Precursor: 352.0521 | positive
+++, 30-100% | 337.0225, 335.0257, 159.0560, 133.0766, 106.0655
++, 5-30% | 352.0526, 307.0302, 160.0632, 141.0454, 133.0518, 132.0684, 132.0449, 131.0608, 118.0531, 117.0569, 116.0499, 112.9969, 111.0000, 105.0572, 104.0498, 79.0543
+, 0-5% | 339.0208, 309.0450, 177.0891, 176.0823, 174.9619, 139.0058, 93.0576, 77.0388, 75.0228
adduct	[M+H]+
candidate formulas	C15H14ClN3O3S (+1.1 ppm), C11H15FN3O5PS (-1.7 ppm), C17H15Cl2NO3 (+5.5 ppm), C15H11ClFN3O4 (+7.4 ppm), C8H14ClF3N5O3P (-7.6 ppm); 124 CHNOPSFCl formulas within 10 ppm
formula	C15H14ClN3O3S
fragments	335.0257 C15H12ClN2O3S+; 159.0560 C9H7N2O+; 133.0766 C8H9N2+; 111.0000 C6H4Cl+; 106.0655 C7H8N+
rdbe	10
groups	aniline nitrogen; sulfonamide; urea; benzene ring; aryl chloride
smiles	O=S(=O)(Nc1ccc2c(c1)N(C(N)=O)CC2)c1ccccc1Cl
instrument	Bruker timsTOF Pro 2
collision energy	stepped 20/40/60 eV
ccs	176.9
